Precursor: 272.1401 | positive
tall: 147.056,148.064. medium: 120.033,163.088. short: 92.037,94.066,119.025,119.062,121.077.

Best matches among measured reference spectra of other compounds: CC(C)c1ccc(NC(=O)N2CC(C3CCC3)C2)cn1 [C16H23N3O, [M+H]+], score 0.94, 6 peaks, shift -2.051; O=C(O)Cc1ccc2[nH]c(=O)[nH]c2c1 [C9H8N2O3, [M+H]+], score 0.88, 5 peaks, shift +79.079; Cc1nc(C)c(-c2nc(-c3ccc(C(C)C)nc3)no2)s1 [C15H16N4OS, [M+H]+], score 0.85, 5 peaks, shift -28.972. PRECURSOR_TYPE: [M+H]+. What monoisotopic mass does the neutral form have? 271.1321. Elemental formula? C15H17N3O2. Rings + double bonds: 9. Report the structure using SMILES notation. CC(C)c1ccc(NC(=O)c2cc(C3CC3)on2)cn1. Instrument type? Bruker timsTOF Pro 2. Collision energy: 60 eV. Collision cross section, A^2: 170.1.
